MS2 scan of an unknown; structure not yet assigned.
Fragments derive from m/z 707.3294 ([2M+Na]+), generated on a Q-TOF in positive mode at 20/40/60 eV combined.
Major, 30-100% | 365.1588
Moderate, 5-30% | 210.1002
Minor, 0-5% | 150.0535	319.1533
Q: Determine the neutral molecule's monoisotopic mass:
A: 342.1692
Q: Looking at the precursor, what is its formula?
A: C36H44N8NaO6+
Q: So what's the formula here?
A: C18H22N4O3
Q: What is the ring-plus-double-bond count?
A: 10
Q: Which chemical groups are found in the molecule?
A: carboxylic acid, amide, tertiary amine, benzene ring, pyrrolidine, pyrazole
Q: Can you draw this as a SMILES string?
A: O=C(CN1CCCC1C(=O)O)NCc1ccccc1Cn1cccn1
Q: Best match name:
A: (2R)-1-{[({2-[(1H-pyrazol-1-yl)methyl]phenyl}methyl)carbamoyl]methyl}pyrrolidine-2-carboxylic acid
